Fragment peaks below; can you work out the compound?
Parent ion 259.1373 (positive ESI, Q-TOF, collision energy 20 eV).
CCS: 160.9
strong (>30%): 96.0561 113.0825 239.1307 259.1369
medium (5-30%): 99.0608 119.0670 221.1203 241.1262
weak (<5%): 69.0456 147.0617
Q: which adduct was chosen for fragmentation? [M+H]+
Loss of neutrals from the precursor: FH (hydrogen fluoride) to 239.1307
Molecular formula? C11H16F2N4O
SMILES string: Cn1cnc(CNC(=O)C2CCC(F)(F)CC2)n1
Name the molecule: 4,4-difluoro-N-[(1-methyl-1H-1,2,4-triazol-3-yl)methyl]cyclohexane-1-carboxamide
